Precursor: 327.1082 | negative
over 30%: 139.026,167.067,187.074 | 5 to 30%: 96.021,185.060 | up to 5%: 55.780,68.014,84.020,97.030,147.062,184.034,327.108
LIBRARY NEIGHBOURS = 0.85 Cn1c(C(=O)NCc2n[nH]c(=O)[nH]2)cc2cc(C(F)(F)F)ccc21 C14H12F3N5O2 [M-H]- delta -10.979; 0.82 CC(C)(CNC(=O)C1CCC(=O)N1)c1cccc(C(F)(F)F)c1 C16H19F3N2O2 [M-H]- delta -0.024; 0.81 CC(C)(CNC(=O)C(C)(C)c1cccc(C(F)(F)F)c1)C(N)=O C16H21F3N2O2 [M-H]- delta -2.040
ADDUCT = [M-H]-
CANDIDATE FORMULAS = C14H15F3N4O2 (+2.3 ppm), C12H12N10O2 (+3.1 ppm), C11H22ClFN4O2S (+5.7 ppm), C20H13FN4 (+9.3 ppm); 60 CHNOPSFCl formulas within 10 ppm
FORMULA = C14H15F3N4O2
SMILES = CC(C)(C(=O)NCc1n[nH]c(=O)[nH]1)c1cccc(C(F)(F)F)c1
INSTRUMENT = Bruker timsTOF Pro 2
COLLISION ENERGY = 40 eV
